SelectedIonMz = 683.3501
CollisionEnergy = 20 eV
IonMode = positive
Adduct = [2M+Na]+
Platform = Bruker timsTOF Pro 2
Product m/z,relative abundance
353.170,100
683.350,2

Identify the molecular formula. C16H22N6O2
Can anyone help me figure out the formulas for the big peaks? 353.170 C16H22N6NaO2+
